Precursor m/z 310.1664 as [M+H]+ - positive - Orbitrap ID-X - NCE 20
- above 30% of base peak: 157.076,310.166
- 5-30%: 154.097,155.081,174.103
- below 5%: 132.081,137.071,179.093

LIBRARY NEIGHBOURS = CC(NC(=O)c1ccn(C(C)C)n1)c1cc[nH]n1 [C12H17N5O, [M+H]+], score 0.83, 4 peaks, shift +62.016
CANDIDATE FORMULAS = C17H19N5O (+0.5 ppm), C14H20FN5O2 (-3.2 ppm), C12H19F4N5 (+4.7 ppm); 11 CHNOPSFCl formulas within 5 ppm
FORMULA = C17H19N5O
RDBE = 11
GROUPS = amide; benzene ring; indole; pyrazole
SMILES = Cc1[nH]c2ccccc2c1C=NNC(=O)c1cc(C(C)C)[nH]n1
